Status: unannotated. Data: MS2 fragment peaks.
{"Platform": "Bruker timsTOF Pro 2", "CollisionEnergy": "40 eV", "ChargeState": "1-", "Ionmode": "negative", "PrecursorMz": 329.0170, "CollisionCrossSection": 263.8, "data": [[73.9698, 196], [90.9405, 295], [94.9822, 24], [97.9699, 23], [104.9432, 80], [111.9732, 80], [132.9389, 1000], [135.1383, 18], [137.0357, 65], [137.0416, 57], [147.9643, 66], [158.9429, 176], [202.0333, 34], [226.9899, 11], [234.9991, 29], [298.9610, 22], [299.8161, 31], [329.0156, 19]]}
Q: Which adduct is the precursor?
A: [M-H]-
Q: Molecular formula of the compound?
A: C13H12ClFN2O3S
Q: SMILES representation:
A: COc1cccc(F)c1C(C)NC(=O)c1snc(O)c1Cl
